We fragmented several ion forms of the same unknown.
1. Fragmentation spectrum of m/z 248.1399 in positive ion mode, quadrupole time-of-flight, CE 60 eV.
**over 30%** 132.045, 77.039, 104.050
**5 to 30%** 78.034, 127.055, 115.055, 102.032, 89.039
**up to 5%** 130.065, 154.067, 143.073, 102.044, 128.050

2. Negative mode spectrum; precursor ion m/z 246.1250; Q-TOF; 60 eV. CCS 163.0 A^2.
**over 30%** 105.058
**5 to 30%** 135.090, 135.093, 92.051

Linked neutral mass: 247.1326 from 248.1399 as [M+H]+, 247.1323 from 246.1250 as [M-H]-
1. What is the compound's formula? C13H17N3O2
2. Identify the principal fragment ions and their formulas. from the [M-H]- precursor, 135.093 C8H11N2-; 105.058 C7H7N-; 92.051 C6H6N-
3. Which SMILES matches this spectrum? CNCc1cccc(NC(=O)C2(C(N)=O)CC2)c1
4. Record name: N'1-{3-[(methylamino)methyl]phenyl}cyclopropane-1,1-dicarboxamide
